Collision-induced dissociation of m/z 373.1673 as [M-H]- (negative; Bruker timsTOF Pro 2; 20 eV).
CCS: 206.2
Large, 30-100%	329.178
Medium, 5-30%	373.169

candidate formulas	C11H27FN6O5S (-0.5 ppm), C22H22N4O2 (+0.8 ppm), C17H22F4N4O (+4.3 ppm), C19H32ClO3P (-8.5 ppm); 80 CHNOPSFCl formulas within 10 ppm
formula	C22H22N4O2
fragments	329.178 C21H21N4-
smiles	CCN1CC(=Cc2cc3n(n2)CCC3)c2nc3ccccc3c(C(=O)O)c2C1
